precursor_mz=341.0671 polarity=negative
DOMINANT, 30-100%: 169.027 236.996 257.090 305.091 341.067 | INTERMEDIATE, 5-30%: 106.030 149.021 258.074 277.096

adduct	[M+Cl]-
neutral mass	306.0980
formula	C16H13F3N2O
fragments	305.091 C16H12F3N2O-, 257.090 C15H11F2N2-, 169.027 C9H4F3-
smiles	N#CC1(CC(=O)NCC#Cc2ccc(C(F)(F)F)cc2)CC1
instrument	Orbitrap ID-X, MSn scans merged into one pseudo-MS2
collision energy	stepped or merged NCE 15/20/40/60
